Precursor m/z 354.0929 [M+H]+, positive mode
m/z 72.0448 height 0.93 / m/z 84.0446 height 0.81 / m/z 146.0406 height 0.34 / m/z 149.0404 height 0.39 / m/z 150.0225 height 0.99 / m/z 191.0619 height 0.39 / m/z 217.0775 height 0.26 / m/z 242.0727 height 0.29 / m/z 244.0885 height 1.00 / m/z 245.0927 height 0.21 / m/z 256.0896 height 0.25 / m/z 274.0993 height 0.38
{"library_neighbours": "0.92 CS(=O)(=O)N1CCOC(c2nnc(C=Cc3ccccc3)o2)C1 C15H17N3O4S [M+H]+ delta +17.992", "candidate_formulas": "C15H16FN3O4S (+3.0 ppm), C18H13ClFN5 (+3.6 ppm), C18H12F5NO (+4.9 ppm), C13H20ClNO8 (-6.0 ppm), C14H16ClN5O4 (-9.8 ppm); 106 CHNOPSFCl formulas within 10 ppm", "formula": "C15H16FN3O4S", "smiles": "CS(=O)(=O)N1CCOC(c2nnc(C=Cc3ccc(F)cc3)o2)C1", "instrument": "Bruker timsTOF Pro 2", "collision_energy": "40 eV", "ccs": "181.0"}
